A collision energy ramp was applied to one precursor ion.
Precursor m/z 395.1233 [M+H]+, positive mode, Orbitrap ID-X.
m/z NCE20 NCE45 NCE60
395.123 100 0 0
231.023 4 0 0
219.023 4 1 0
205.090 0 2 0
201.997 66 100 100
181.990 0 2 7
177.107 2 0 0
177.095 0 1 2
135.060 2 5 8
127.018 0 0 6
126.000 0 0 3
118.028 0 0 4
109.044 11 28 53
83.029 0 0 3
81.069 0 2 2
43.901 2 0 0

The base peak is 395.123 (C19H21F2N2O3S+) when the collision energy is low and 201.997 (C7H5FNO3S+) when it is high.
Question: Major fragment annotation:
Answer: 201.997 C7H5FNO3S+, 109.044 C7H6F+
Question: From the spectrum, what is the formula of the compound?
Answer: C19H20F2N2O3S
Question: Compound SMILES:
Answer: c1(F)ccc(C(=O)N2CCCCC2Cc2ccc(F)cc2)cc1S(N)(=O)=O
